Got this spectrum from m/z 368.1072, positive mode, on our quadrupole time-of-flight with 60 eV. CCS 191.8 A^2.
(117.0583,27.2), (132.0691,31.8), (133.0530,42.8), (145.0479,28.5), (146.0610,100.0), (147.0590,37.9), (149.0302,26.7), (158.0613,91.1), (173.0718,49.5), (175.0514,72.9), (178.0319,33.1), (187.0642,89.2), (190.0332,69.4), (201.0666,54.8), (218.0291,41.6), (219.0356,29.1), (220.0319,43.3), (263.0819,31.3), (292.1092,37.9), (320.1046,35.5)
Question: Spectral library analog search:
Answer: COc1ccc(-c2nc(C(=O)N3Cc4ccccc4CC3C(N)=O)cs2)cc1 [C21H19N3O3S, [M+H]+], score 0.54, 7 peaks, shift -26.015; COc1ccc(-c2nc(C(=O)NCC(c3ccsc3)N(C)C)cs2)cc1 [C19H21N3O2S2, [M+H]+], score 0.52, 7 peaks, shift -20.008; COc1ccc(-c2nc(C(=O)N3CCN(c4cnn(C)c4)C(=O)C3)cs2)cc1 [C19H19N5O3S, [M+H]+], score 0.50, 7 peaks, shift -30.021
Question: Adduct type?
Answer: [M+H]+
Question: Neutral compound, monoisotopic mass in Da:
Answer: 367.0991
Question: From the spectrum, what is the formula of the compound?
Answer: C19H17N3O3S
Question: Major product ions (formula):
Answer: 190.0332 C10H8NOS+, 133.0530 C8H7NO+, 117.0583 C8H7N+
Question: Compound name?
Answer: 6-{2-[(2-methoxyphenyl)amino]-5-methyl-1,3-thiazol-4-yl}-3,4-dihydro-2H-1,4-benzoxazin-3-one
Question: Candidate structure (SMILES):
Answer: C1(=O)COc2ccc(-c3nc(Nc4ccccc4OC)sc3C)cc2N1
